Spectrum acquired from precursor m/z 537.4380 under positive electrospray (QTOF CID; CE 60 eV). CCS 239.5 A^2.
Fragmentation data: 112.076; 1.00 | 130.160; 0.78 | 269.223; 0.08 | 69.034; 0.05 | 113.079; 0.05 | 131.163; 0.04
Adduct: [2M+H]+
Formula: C15H28N2O2
Smiles: C1C(C)CC(=O)NC1C(=O)N(CCCC)CCCC
